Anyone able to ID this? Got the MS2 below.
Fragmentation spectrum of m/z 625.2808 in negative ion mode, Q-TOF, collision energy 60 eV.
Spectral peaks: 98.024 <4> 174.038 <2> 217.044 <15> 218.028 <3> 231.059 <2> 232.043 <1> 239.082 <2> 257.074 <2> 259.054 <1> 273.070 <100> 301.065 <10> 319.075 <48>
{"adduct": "[2M-H]-", "formula": "C17H19N3O3", "smiles": "CCCCc1ccc(N(C)C(=O)c2cnc(C(=O)O)cn2)cc1"}
